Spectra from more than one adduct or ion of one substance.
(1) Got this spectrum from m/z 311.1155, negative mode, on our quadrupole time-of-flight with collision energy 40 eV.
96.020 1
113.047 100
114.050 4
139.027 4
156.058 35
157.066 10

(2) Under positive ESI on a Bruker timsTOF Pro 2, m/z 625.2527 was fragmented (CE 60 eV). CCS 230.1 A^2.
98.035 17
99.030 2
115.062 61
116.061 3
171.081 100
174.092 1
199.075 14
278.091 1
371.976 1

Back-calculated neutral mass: 312.1228 from 311.1155 as [M-H]-; 312.1227 from 625.2527 as [2M+H]+.
formula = C16H16N4O3
fragments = from the [M-H]- precursor, 157.066 C11H9O-; 139.027 C4H3N4O2-; 113.047 C3H5N4O-
smiles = COc1ccc2cccc(CC(=O)NCc3n[nH]c(=O)[nH]3)c2c1
